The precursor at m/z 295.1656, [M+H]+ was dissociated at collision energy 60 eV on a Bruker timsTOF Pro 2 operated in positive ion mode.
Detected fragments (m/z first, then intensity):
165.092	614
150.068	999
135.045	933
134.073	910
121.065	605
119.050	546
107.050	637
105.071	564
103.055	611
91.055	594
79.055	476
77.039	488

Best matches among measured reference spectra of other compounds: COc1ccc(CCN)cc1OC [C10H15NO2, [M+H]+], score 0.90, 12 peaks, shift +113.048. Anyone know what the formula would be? C15H22N2O4. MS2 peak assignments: 165.092 C10H13O2+; 150.068 C9H10O2+; 135.045 C8H7O2+; 134.073 C9H10O+; 121.065 C8H9O+; 107.050 C7H7O+; 103.055 C8H7+; 91.055 C7H7+. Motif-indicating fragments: 121.065 = methoxybenzyl; 107.050 = hydroxybenzyl; 91.055 = benzyl/tropylium; 77.039 = phenyl. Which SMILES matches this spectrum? c1c(CCNC(=O)CCNC(C)=O)ccc(OC)c1OC. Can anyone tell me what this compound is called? N-[2-(3,4-dimethoxyphenyl)ethyl]-3-acetamidopropanamide.
